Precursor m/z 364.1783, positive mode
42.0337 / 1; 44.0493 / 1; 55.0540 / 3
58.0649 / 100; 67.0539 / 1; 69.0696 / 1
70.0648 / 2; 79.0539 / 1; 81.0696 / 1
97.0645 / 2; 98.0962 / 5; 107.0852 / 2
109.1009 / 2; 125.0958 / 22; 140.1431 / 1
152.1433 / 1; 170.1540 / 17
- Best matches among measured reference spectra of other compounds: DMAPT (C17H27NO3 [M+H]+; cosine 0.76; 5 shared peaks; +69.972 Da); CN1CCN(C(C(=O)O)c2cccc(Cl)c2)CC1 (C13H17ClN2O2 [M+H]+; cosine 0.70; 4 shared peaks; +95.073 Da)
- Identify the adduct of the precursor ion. [M+H]+
- Formulas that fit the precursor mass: C19H26ClN3O2 (-0.9 ppm), C16H29NO6S (-1.5 ppm), C12H23ClFN9O (+3.3 ppm), C15H27FN3O4P (-3.6 ppm), C16H27ClFN3O3 (-4.1 ppm); 25 CHNOPSFCl formulas within 5 ppm
- Elemental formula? C19H26ClN3O2
- SMILES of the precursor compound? CC(C)C1(CO)CCCN(CCc2nc(-c3cccc(Cl)c3)no2)C1
- Which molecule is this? (1-{2-[3-(3-chlorophenyl)-1,2,4-oxadiazol-5-yl]ethyl}-3-(propan-2-yl)piperidin-3-yl)methanol
- Instrument: Orbitrap ID-X
- CE: NCE 60
